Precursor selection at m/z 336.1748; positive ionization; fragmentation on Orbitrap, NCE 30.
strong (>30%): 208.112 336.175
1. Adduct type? [M+H-H2O]+
2. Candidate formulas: C25H23NO (+0.4 ppm), C17H25ClFN5 (-0.5 ppm), C16H32ClNO3S (-3.0 ppm), C16H29ClFNO4 (+3.3 ppm), C20H23F4N (+4.0 ppm); 23 CHNOPSFCl formulas within 5 ppm
3. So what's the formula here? C25H23NO
4. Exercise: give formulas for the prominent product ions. 208.112 C15H14N+
5. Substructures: alcohol, secondary amine, benzene ring, pyrrolidine
6. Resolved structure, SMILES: OC(c1ccc2ccccc2c1)(c1ccc2ccccc2c1)C1CCCN1
7. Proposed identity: (R)-DI-2-NAPHTHYLPROLINOL
